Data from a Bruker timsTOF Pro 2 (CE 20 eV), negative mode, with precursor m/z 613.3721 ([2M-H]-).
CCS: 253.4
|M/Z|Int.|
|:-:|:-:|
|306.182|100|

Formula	C16H25N3O3
Precursor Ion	C32H49N6O6-
Fragments	306.182 C16H24N3O3-
